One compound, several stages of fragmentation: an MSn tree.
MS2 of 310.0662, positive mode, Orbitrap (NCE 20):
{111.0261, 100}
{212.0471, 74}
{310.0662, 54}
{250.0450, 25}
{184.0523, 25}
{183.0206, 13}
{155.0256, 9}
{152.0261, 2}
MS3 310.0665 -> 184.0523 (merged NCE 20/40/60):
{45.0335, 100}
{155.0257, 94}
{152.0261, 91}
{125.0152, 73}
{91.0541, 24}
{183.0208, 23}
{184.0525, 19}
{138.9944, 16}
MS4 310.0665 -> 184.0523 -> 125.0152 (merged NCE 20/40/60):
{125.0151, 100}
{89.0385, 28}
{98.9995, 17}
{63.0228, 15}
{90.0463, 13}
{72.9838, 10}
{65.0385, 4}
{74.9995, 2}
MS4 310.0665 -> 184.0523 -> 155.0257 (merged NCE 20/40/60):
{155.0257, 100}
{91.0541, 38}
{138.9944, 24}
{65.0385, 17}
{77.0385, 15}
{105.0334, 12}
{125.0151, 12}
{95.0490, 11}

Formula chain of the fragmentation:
C15H17ClNO2S+ -(C6H6OS)-> C9H11ClNO+ -(C2H5NO)-> C7H6Cl+
C15H17ClNO2S+ -(C6H6OS)-> C9H11ClNO+ -(CH3N)-> C8H8ClO+
adduct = [M+H]+
formula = C15H16ClNO2S
smiles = COC(=O)C(NCCc1cccs1)c1ccccc1Cl
